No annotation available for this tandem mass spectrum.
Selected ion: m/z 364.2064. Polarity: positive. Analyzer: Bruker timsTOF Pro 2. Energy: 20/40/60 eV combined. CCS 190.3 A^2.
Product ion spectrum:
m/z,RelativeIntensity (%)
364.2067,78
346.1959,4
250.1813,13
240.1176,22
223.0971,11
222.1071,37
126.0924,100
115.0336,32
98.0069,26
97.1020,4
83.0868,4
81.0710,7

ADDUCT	[M+H]+
PRECURSOR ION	C19H30N3O2S+
FRAGMENTS	240.1176 C11H18N3OS+, 222.1071 C11H16N3S+, 126.0924 C7H12NO+, 115.0336 C4H7N2S+, 98.0069 C4H4NS+
FORMULA	C19H29N3O2S
RDBE	7
GROUPS	amide; thiazole
SMILES	O=C(CC1CCCCC1)NC1CCC(C(=O)NCc2cscn2)CC1
NAME	4-(2-cyclohexylacetamido)-N-[(1,3-thiazol-4-yl)methyl]cyclohexane-1-carboxamide
